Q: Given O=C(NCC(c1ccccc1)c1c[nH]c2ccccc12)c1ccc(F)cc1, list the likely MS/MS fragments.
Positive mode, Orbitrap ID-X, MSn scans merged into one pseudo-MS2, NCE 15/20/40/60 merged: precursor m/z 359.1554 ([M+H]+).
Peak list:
strong (>30%): 75.0228 103.0541 123.0239 220.1120 242.0975
medium (5-30%): 77.0385 113.0396 123.0349
